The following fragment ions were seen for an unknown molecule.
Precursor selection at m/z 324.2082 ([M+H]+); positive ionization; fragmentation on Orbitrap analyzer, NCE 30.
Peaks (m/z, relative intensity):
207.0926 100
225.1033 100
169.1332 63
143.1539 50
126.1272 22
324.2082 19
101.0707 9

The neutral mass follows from [M+H]+ as 324.2082 - 1.0073 = 323.2009 Da.
Considering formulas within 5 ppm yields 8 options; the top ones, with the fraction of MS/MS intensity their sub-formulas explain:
C17H26FN3O2 +0.1 ppm, 100%
C18H30NO2P -1.5 ppm, 64%
C10H26FN9S -2.1 ppm, 50%
C19H30ClNO -2.1 ppm, 64%
C10H23F2N9O +4.8 ppm, 71%
Top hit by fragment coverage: C17H26FN3O2 [+0.1 ppm, RDBE 6]
Consistent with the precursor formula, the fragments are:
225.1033 C11H14FN2O2+, loss of C6H13N
207.0926 C11H12FN2O+, loss of C6H15NO
169.1332 C9H17N2O+, loss of C8H10FNO
143.1539 C8H19N2+, loss of C9H8FNO2
126.1272 C8H16N+, loss of C9H11FN2O2
Result: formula C17H26FN3O2, SMILES CN(CCNC(=O)NCC(O)c1cccc(F)c1)C1CCCC1
